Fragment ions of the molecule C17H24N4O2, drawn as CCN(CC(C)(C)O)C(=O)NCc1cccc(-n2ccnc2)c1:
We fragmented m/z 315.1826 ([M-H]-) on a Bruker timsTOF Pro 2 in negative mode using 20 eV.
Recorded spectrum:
high (30-100%): 198.0680, 257.1410, 315.1827
mid (5-30%): 143.0615, 170.0725, 229.1101
low (0-5%): 100.0764
